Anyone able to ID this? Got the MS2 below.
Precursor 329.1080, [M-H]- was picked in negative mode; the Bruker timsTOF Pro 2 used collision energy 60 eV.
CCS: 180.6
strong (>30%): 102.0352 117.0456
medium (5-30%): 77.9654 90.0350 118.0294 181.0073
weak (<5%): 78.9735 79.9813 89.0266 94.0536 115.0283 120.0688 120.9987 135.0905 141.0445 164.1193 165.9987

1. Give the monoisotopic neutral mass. 330.1150
2. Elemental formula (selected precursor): C16H17N4O2S-
3. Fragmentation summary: 181.0073 C7H5N2O2S-; 117.0456 C7H5N2-; 102.0352 C7H4N-
4. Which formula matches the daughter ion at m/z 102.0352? C7H4N-
5. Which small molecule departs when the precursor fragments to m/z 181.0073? C9H12N2
6. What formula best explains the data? C16H18N4O2S
7. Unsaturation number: 10
8. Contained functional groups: nitrile, sulfonamide, benzene ring, piperidine, pyrazole
9. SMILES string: Cc1cc(C2CCCCN2S(=O)(=O)c2cccc(C#N)c2)[nH]n1
